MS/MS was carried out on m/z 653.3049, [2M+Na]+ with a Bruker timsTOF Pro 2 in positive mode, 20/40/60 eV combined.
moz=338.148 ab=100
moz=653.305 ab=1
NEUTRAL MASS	315.1583
FORMULA	C17H21N3O3
FRAGMENTS	338.148 C17H21N3NaO3+
